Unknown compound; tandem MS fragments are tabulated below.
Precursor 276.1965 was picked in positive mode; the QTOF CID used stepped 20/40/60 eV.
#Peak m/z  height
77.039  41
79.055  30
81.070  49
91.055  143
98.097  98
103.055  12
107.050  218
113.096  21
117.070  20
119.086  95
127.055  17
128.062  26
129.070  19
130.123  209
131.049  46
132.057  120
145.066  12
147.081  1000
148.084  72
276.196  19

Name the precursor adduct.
[M+H]+
Determine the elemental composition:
C17H25NO2
Structure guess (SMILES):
COC1CCCC(NC2CCCc3c(O)cccc32)C1
